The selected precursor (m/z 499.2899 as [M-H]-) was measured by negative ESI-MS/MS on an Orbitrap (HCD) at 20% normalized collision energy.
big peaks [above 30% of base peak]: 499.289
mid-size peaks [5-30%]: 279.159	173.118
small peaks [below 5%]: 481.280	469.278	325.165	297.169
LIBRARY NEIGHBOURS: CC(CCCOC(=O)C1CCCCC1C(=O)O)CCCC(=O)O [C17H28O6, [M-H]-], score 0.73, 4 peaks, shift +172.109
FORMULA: C26H44O9
CLASS: Lipids and lipid-like molecules > Fatty Acyls > Fatty acids and conjugates
NP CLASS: Polyketides; Linear polyketides; Open-chain polyketides
NAME: Mupirocin
SMILES: CC(=CC(=O)OCCCCCCCCC(=O)O)CC1OCC(CC2OC2C(C)C(C)O)C(O)C1O
MAIN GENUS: Pseudomonas
